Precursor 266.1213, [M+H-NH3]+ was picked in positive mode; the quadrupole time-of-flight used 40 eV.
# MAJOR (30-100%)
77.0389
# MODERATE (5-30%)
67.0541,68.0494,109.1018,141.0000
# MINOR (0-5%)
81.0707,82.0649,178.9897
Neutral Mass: 282.1402
Precursor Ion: C14H20NO2S+
Fragments: 141.0000 C6H5O2S+; 109.1018 C8H13+; 77.0389 C6H5+; 68.0494 C4H6N+; 67.0541 C5H7+
Diagnostic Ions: 77.0389 = phenyl
Formula: C14H22N2O2S
Rdbe: 5
Groups: primary amine, sulfonamide, benzene ring
Smiles: NC1(CNS(=O)(=O)c2ccccc2)CCCCCC1
